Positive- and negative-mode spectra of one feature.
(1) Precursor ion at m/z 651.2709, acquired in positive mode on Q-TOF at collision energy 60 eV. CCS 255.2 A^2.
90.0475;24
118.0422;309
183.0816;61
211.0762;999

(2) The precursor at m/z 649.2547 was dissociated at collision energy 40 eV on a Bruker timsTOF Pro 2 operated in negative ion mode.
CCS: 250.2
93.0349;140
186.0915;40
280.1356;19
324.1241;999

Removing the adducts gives 325.1318 from 651.2709 as [2M+H]+; 325.1310 from 649.2547 as [2M-H]-.
Write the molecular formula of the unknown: C19H19NO4
Fragment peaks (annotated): from the [2M+H]+ precursor, 211.0762 C14H11O2+, 183.0816 C13H11O+, 118.0422 C8H6O+
Connectivity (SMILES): c1cc(COc2ccccc2)ccc1C(=O)N1CCCC1C(=O)O
